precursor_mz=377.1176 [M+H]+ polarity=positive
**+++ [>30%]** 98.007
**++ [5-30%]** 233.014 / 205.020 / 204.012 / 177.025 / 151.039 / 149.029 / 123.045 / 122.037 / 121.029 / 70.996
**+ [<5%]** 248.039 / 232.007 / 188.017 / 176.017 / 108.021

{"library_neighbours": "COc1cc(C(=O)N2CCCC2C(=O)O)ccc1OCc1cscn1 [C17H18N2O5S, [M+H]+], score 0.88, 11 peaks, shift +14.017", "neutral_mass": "376.1093", "formula": "C18H20N2O5S", "smiles": "O(C)c1cc(C(=O)N2CCCC(C(=O)O)C2)ccc1OCc1cscn1", "name": "1-{3-methoxy-4-[(1,3-thiazol-4-yl)methoxy]benzoyl}piperidine-3-carboxylic acid", "instrument": "Bruker timsTOF Pro 2", "collision_energy": "60 eV", "ccs": "193.0"}
